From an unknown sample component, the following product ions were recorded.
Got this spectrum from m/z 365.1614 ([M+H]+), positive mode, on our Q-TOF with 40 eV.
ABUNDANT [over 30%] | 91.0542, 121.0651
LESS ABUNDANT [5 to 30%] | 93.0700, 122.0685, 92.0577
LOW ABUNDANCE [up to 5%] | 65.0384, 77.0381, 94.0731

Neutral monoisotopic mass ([M+H]+): 365.1614 - 1.0073 = 364.1541 Da
Filtering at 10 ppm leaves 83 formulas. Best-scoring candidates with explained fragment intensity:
C13H26ClN6O2P -0.6 ppm, 100%
C20H20N4O3 +1.6 ppm, 99%
C10H18F2N10O3 +2.7 ppm, 100%
C12H24N6O5S +3.4 ppm, 100%
C14H21N8O2P +4.4 ppm, 100%
Tied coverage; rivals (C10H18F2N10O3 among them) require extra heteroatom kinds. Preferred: C20H20N4O3, +1.6 ppm, RDBE 13.
My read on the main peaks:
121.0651 C8H9O+, loss of C12H12N4O2
93.0700 C7H9+, loss of C13H12N4O3
91.0542 C7H7+, loss of C13H14N4O3; benzyl/tropylium
Fragment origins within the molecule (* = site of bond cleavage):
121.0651 *Cc1ccccc1OC
93.0700 *Cc1ccccc1*
91.0542 *Cc1ccccc1*
The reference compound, COc1ccccc1Cn1cnc2cc(C(=O)N3CCNC(=O)C3)ccc21, has the formula C20H20N4O3.
